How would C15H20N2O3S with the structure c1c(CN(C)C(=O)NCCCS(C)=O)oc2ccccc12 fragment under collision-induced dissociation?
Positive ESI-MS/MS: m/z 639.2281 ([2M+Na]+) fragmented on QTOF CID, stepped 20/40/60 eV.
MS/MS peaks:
abundant [above 30% of base peak]	331.109
less abundant [5-30%]	267.111
low abundance [below 5%]	170.025
CCS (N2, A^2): 238.5
